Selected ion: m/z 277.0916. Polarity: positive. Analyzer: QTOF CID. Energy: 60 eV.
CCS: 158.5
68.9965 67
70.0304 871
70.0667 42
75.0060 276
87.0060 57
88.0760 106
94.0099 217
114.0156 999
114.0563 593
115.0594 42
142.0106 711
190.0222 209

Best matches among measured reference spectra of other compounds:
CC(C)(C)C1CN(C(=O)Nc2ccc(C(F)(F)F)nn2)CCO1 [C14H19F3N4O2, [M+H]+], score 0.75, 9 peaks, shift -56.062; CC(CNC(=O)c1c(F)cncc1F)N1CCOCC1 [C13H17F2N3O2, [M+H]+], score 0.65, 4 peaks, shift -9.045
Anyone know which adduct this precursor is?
[M+H]+
Candidate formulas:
C11H15F2N2O2P (+1.5 ppm), C10H11F3N4O2 (+3.3 ppm), C13H10F2N4O (+7.4 ppm); 32 CHNOPSFCl formulas within 10 ppm
Which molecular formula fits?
C10H11F3N4O2
SMILES:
n1nc(C(F)(F)F)ccc1NC(=O)N1CCOCC1
